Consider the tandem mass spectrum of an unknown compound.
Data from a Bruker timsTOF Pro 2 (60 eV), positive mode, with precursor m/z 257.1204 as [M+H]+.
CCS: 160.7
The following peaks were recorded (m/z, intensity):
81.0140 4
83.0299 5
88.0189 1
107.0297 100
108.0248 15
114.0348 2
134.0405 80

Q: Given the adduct [M+H]+, what is the neutral mass? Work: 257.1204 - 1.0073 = 256.1131 Da.
Neutral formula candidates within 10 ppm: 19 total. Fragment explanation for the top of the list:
C11H14F2N4O -1.7 ppm, 99%
C14H13FN4 +2.7 ppm, 100%
C7H21N4O2PS +3.3 ppm, 97%
C6H20N6OS2 -3.4 ppm, 96%
Result: C14H13FN4 explains the most MS/MS signal at +2.7 ppm, RDBE 10.
Interpreting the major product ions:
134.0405 C8H5FN+, loss of C6H9N3
107.0297 C7H4F+, loss of C7H10N4
Suggested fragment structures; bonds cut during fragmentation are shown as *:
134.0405 *Cc1ccc(C#N)cc1F
107.0297 *Cc1ccc(*)cc1F
Verdict: N#Cc1ccc(CN2CC(n3cccn3)C2)c(F)c1 (formula C14H13FN4).
